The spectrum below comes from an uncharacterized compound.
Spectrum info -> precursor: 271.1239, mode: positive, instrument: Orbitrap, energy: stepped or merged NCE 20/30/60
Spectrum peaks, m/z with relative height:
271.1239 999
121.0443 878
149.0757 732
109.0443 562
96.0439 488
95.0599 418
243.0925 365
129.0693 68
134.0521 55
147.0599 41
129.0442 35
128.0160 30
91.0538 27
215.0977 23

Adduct [M+H]+ -> M = 271.1239 - 1.0073 = 270.1166 Da
5 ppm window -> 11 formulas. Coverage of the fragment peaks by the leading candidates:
C6H13F3N8O +0.7 ppm, 89%
C16H15FN2O -0.8 ppm, 99%
C8H17ClF2N6 -1.9 ppm, 34%
C19H14N2 +3.4 ppm, 15%
C9H12F2N8 +4.9 ppm, 76%
Most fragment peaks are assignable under C16H15FN2O, so it is kept (-0.8 ppm, RDBE 10).
Given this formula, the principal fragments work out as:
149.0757 C10H10F+, loss of C6H6N2O
121.0443 C8H6F+, loss of C8H10N2O
109.0443 C7H6F+, loss of C9H10N2O; fluorobenzyl
96.0439 C5H6NO+, loss of C11H10FN
95.0599 C5H7N2+, loss of C11H9FO
Structural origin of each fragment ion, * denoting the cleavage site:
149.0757 *C1(c2ccc(F)cc2)CCC1
96.0439 *NC(=O)C1(*)CCC1
95.0599 *Nc1ccncc1
Confirmed: O=C(Nc1ccncc1)C1(c2ccc(F)cc2)CCC1 (C16H15FN2O).
